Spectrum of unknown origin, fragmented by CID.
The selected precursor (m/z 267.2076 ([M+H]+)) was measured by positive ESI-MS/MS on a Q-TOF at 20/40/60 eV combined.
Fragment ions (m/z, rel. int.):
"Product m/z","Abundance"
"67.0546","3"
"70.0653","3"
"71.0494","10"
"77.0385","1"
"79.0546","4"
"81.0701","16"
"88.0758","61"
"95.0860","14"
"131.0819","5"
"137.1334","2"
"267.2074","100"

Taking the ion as [M+H]+, the neutral mass is 267.2076 - 1.0073 = 266.2003 Da.
10 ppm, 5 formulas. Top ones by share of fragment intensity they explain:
C8H26N8S +0.8 ppm, 62%
C15H26N2O2 +3.4 ppm, 100%
C8H23FN8O +9.2 ppm, 66%
With C15H26N2O2, the peak at m/z 137.1334 becomes C10H17+; with C8H23FN8O it stays unassigned.
Given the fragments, C15H26N2O2 is the most plausible formula (+3.4 ppm; RDBE 4).
Annotated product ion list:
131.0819 C5H11N2O2+, loss of C10H16
95.0860 C7H11+, loss of C8H16N2O2
88.0758 C4H10NO+, loss of C11H17NO
81.0701 C6H9+, loss of C9H18N2O2
71.0494 C4H7O+, loss of C11H20N2O
Rough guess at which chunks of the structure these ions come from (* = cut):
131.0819 *NC(=O)NC1CCOC1
88.0758 *NC1CCOC1
81.0701 *C1CCCCC1*
71.0494 *C1CCOC1
The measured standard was 1-(decahydronaphthalen-2-yl)-3-(oxolan-3-yl)urea (C15H26N2O2), SMILES O=C(NC1CCOC1)NC1CCC2CCCCC2C1.
